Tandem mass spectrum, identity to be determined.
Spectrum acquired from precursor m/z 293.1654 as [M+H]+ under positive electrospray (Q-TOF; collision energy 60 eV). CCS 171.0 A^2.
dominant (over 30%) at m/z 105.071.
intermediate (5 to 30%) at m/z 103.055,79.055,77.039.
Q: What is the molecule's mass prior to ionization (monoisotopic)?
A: 292.1576
Q: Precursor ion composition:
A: C19H21N2O+
Q: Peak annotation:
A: 105.071 C8H9+, 79.055 C6H7+, 77.039 C6H5+
Q: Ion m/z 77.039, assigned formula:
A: C6H5+
Q: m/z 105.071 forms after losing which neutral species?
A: C11H12N2O
Q: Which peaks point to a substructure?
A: 77.039 = phenyl
Q: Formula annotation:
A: C19H20N2O
Q: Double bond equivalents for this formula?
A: 11
Q: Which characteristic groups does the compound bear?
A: urea; benzene ring; alkyne
Q: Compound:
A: 3-methyl-3-[(2-methylphenyl)methyl]-1-(3-phenylprop-2-yn-1-yl)urea
Q: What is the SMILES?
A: Cc1ccccc1CN(C)C(=O)NCC#Cc1ccccc1
